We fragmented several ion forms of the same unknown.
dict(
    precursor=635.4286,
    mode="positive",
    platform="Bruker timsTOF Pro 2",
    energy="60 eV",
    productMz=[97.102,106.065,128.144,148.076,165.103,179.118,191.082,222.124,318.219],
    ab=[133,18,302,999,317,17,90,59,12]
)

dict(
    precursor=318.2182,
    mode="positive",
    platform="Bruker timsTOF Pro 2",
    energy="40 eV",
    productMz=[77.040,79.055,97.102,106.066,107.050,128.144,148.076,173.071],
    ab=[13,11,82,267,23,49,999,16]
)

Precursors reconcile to 317.2107 from 635.4286 as [2M+H]+; 317.2109 from 318.2182 as [M+H]+.
- Assigned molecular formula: C18H27N3O2
- Fragmentation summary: from the [M+H]+ precursor, 148.076 C9H10NO+; 128.144 C8H18N+; 106.066 C7H8N+; 97.102 C7H13+
- Canonical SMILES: CC(=O)Nc1cccc(CNC(=O)N(C)C2CCCCCC2)c1
- Compound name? N-[3-({[cycloheptyl(methyl)carbamoyl]amino}methyl)phenyl]acetamide
